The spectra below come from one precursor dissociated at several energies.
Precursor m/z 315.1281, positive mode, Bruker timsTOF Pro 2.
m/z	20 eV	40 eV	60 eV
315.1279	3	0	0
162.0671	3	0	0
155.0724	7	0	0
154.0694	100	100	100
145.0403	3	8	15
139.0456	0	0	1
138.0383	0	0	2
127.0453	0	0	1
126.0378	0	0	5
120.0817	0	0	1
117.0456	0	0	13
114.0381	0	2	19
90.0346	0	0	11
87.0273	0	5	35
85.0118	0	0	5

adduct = [M+H]+
fragments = 154.0694 C8H12NS+, 145.0403 C8H5N2O+, 117.0456 C7H5N2+, 114.0381 C5H8NS+
formula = C16H18N4OS
smiles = Cc1nc(C(C)(C)NC(=O)c2cccc3cn[nH]c23)sc1C
